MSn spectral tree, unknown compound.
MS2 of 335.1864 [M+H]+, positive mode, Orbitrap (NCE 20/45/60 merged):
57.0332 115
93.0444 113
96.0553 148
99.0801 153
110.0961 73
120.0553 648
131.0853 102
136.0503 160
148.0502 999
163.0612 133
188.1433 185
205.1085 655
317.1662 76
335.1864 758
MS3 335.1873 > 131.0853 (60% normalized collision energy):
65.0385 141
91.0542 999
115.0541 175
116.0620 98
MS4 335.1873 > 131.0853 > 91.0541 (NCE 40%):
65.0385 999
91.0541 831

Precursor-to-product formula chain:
C20H23N4O+ -(C10H12N4O)-> C10H11+ -(C3H4)-> C7H7+
formula: C20H22N4O
smiles: CCCN(C(=O)c1ccc2nncn2c1)C1CCc2ccccc2C1
